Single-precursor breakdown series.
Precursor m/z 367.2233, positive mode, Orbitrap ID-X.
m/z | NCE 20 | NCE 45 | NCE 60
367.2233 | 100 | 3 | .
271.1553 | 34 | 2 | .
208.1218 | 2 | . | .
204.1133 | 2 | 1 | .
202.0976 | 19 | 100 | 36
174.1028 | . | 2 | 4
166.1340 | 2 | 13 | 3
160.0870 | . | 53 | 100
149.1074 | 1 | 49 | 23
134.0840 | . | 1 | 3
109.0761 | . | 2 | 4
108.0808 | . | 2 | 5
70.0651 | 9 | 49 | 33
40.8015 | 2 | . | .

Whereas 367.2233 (C20H27N6O+) is the most intense fragment under gentle conditions, 160.0870 (C9H10N3+) prevails under harsh ones.
Which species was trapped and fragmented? [M+H]+. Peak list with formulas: 271.1553 C15H19N4O+; 202.0976 C11H12N3O+; 166.1340 C9H16N3+; 160.0870 C9H10N3+; 149.1074 C9H13N2+; 70.0651 C4H8N+. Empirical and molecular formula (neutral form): C20H26N6O. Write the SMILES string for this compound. Cc1nc2ccnn2c(C)c1CCC(=O)N1CCCC1c1c(C)n[nH]c1C.
